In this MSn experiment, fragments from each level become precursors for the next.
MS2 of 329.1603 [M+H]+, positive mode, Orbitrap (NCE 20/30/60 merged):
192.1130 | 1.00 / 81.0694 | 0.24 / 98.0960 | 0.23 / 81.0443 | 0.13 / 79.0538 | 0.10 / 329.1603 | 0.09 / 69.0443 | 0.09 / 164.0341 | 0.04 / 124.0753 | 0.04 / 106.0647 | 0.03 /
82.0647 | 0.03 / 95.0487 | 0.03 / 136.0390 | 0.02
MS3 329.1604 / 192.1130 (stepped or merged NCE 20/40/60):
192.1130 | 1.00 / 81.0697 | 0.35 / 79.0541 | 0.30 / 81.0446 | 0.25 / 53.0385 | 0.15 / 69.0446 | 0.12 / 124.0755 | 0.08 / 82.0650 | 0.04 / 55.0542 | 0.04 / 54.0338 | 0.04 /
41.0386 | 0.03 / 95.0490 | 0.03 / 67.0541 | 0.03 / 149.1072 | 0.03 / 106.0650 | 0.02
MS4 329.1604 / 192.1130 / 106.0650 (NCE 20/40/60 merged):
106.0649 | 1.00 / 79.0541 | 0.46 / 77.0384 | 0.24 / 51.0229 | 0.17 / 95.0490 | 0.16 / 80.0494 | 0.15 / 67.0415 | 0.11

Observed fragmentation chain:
C17H21N4O3+, minus C7H7NO2 gives C10H14N3O+, minus C3H6N2O gives C7H8N+
Top-ranked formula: C17H20N4O3
Proposed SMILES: C1Oc2ccc(NC(=O)N3CCC(Cn4cccn4)CC3)cc2O1
